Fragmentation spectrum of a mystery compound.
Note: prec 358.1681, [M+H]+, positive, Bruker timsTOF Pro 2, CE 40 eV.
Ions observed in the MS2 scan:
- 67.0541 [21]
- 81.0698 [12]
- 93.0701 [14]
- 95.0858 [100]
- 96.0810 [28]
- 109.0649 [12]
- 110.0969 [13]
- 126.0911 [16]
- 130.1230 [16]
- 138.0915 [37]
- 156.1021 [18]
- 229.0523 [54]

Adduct [M+H]+ -> M = 358.1681 - 1.0073 = 357.1608 Da
Of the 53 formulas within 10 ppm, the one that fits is C18H20FN5O2 (+2.0 ppm, RDBE 11).
MS2 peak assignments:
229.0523 C11H6FN4O+, loss of C7H15NO
138.0915 C8H12NO+, loss of C10H9FN4O
96.0810 C6H10N+, loss of C12H11FN4O2
95.0858 C7H11+, loss of C11H10FN5O2
67.0541 C5H7+, loss of C13H14FN5O2
Structure: C1CC(CCO)CCN1C(=O)Nc1ccn(-c2cccc(F)c2C#N)n1 (C18H20FN5O2).
